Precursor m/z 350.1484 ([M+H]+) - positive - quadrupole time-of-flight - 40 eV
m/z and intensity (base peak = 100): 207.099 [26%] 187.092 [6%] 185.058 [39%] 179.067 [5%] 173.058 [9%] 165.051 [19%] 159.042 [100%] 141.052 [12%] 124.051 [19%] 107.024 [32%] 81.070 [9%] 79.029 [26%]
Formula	C18H18F3N3O
Smiles	O=C(NCC1(c2cccc(C(F)(F)F)c2)CCCC1)c1cnccn1
